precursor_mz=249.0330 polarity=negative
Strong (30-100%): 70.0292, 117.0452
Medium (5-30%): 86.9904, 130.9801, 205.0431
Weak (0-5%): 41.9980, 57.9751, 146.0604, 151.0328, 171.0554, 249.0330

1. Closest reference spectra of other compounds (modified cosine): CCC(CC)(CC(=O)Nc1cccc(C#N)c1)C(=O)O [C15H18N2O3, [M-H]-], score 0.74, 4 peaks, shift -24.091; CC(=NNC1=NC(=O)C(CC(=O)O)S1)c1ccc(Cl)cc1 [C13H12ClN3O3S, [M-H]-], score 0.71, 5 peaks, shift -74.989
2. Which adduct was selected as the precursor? [M-H]-
3. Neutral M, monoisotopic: 250.0412
4. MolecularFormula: C11H10N2O3S
5. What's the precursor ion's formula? C11H9N2O3S-
6. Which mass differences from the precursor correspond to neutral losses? CO2 (carbon dioxide) to 205.0431
7. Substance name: 2-[4-oxo-2-(phenylimino)-1,3-thiazolidin-5-yl]acetic acid
8. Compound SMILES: O=C(O)CC1SC(Nc2ccccc2)=NC1=O
9. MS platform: Orbitrap ID-X
10. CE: NCE 30
